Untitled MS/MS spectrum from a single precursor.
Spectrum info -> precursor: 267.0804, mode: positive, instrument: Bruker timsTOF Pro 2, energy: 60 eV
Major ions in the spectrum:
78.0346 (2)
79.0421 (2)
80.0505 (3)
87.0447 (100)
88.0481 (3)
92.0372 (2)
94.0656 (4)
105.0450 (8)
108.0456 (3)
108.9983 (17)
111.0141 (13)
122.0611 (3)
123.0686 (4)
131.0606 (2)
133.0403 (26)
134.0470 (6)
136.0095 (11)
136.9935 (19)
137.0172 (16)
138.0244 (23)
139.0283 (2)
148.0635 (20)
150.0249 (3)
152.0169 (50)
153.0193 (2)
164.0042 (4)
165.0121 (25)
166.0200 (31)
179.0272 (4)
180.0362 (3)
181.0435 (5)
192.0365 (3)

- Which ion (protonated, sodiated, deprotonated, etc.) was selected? [M+H]+
- Calc. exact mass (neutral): 266.0725
- The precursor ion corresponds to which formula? C12H15N2O3S+
- Which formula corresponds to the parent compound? C12H14N2O3S
- Compound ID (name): 2-[(6-methoxy-1H-1,3-benzodiazol-2-yl)sulfanyl]ethyl acetate
- Predicted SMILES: COc1ccc2nc(SCCOC(C)=O)[nH]c2c1
